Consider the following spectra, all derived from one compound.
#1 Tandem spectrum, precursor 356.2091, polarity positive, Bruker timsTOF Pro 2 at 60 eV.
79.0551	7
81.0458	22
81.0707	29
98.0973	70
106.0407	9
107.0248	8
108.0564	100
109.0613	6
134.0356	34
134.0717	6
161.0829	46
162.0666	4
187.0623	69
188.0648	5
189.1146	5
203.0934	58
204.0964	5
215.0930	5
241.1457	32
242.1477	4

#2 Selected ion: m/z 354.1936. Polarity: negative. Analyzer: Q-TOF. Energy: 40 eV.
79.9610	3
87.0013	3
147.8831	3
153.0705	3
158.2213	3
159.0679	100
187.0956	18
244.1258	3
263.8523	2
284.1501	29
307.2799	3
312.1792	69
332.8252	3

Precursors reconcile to 355.2018 from 356.2091 as [M+H]+, 355.2009 from 354.1936 as [M-H]-.
Question: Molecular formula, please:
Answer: C19H25N5O2
Question: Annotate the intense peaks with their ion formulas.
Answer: from the [M-H]- precursor, 284.1501 C15H18N5O-, 159.0679 C8H7N4-
Question: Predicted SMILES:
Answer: O=C(C)NC(C(=O)Nc1ccc2nnc(C3CCC3)n2c1)C1CCCC1
